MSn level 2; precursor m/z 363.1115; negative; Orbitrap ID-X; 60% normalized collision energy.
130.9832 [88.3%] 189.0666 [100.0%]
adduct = [M+Cl]-
formula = C18H20N2O4
fragments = 189.0666 C10H9N2O2-
smiles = O=C(NC(CO)C(=O)NCc1ccccc1)OCc1ccccc1
